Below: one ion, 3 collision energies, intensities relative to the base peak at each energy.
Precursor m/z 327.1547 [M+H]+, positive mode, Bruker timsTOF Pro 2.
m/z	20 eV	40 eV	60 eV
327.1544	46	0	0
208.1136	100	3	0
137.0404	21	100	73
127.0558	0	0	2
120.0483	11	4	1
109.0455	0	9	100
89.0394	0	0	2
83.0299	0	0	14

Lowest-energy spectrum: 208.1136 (C12H15FNO+) on top. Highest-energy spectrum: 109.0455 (C7H6F+) on top.
Key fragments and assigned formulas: 208.1136 C12H15FNO+, 137.0404 C8H6FO+, 120.0483 C4H10NOS+, 109.0455 C7H6F+
Formula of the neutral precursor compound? C16H23FN2O2S
Any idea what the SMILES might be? Cc1ccc(C(=O)NCC(C)(C)N2CCS(=O)CC2)cc1F
Chemical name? 3-fluoro-4-methyl-N-[2-methyl-2-(1-oxo-1lambda4-thiomorpholin-4-yl)propyl]benzamide
